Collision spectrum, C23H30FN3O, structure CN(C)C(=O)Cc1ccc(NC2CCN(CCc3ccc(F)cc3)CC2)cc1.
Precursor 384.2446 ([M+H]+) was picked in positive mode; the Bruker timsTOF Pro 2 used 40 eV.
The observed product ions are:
103.0553	14
123.0614	94
152.0880	4
164.0878	2
205.1344	2
206.1349	100
384.2457	3
